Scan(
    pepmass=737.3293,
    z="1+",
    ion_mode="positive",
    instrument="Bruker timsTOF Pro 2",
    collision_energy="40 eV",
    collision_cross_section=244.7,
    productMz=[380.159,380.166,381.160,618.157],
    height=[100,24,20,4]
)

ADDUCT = [2M+Na]+
NEUTRAL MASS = 357.1689
FORMULA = C19H23N3O4
PRECURSOR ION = C38H46N6NaO8+
